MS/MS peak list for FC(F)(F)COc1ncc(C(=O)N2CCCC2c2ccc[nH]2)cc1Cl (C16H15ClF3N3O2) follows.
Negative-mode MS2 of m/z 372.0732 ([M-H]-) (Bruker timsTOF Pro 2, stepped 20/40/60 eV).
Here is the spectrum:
[106.067]=2 | [118.066]=5 | [161.070]=4 | [169.981]=36 | [182.996]=25 | [209.993]=7 | [252.999]=93 | [372.074]=100
CCS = 183.9
